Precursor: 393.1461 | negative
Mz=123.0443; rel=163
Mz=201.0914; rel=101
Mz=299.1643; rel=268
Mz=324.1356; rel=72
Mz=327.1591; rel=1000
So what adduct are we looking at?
[M+Cl]-
MONOISOTOPIC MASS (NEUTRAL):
358.1780
Possible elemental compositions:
C11H28Cl2N8O (+1.1 ppm), C10H28ClN8O2P (+1.6 ppm), C13H30N2O7S (-1.9 ppm), C21H26O5 (-3.7 ppm); 29 CHNOPSFCl formulas within 5 ppm
From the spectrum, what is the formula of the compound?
C21H26O5
Predicted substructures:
ketone, alcohol, steroid-type tetracycle
Which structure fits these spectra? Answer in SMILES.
CC12C=CC(=O)C=C1CCC1C2C(=O)CC2(C)C1CCC2(O)C(=O)CO
Identified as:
prednisone
Instrument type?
Orbitrap ID-X
CE:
NCE 30
